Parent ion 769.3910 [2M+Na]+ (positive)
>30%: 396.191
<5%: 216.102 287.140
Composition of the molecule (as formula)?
C20H27N3O4
Structure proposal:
CN(CC(=O)N1CCOCC1)C(=O)C1CCCN1C(=O)Cc1ccccc1
Compound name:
N-methyl-N-[2-(morpholin-4-yl)-2-oxoethyl]-1-(2-phenylacetyl)pyrrolidine-2-carboxamide
Instrument:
Bruker timsTOF Pro 2
Collision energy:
40 eV
Collision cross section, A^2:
264.5
